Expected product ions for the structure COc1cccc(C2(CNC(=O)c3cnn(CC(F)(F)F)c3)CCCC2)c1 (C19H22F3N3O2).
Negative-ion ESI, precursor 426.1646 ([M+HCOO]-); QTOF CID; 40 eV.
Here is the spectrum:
89.0135 7
109.0205 78
129.0275 93
149.0335 61
175.1120 11
184.0404 4
353.1467 5
380.1599 100
Collision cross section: 193.5
